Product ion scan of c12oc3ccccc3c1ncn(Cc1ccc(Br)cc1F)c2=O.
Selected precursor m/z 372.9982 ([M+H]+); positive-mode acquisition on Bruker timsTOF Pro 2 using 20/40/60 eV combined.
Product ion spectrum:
mass <- c(372.9989, 186.9558, 108.0373, 107.0295)
height <- c(23, 100, 28, 10)
annotation <- c("C17H11BrFN2O2+", "C7H5BrF+", "C7H5F+", "C7H4F+")
CCS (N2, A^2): 176.9
